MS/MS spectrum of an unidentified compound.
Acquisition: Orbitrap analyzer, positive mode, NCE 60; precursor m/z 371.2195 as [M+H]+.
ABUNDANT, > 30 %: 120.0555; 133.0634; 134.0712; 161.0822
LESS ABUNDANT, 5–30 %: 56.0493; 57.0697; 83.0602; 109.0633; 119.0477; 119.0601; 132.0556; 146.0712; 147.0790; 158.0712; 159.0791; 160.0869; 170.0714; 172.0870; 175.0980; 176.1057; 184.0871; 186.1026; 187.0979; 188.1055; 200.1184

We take [M+H]+, so the intact neutral weighs 371.2195 - 1.0073 = 370.2122 Da.
Within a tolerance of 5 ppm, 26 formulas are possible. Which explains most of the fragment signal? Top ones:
C19H26N6O2 +1.3 ppm, 100%
C16H27FN6O3 -1.7 ppm, 86%
C17H31N4O3P -3.1 ppm, 86%
C14H27ClN10 +3.7 ppm, 86%
Scoring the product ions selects C19H26N6O2 (mass error +1.3 ppm, RDBE 10).
Explained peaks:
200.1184 C12H14N3+, loss of C7H13N3O2
186.1026 C11H12N3+, loss of C8H15N3O2
83.0602 C4H7N2+, loss of C15H20N4O2
57.0697 C4H9+, loss of C15H18N6O2; butyl cation
56.0493 C3H6N+, loss of C16H21N5O2
Structural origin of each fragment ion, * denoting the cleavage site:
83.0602 *N1CCN(*)CC1
57.0697 *C(C)(C)C
Taken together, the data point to CC(C)(C)OC(=O)N1CCN(c2cccc(-n3cc(C4CC4)nn3)n2)CC1 (C19H26N6O2).
